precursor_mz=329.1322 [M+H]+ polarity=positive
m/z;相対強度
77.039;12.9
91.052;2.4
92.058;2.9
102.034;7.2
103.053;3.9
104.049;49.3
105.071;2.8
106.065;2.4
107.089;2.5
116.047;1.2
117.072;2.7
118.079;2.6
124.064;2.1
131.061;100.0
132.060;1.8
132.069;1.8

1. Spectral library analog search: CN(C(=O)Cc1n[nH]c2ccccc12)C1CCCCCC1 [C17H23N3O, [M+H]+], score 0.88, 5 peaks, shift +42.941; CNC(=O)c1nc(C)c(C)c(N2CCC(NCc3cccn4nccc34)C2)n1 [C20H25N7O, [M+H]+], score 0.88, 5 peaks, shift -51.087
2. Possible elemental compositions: C13H23F2O5P (-0.6 ppm), C18H20N2O2S (+1.1 ppm), C10H16N8O5 (+1.7 ppm), C14H26ClFO3S (-7.9 ppm); 60 CHNOPSFCl formulas within 10 ppm
3. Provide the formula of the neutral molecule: C18H20N2O2S
4. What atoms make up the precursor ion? C18H21N2O2S+
5. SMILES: CC(C)(C)c1ccc(S(=O)(=O)N(CC#N)c2ccccc2)cc1
6. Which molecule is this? 4-tert-butyl-N-(cyanomethyl)-N-phenylbenzene-1-sulfonamide
7. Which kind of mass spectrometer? Bruker timsTOF Pro 2
8. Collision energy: 60 eV
9. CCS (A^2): 183.2
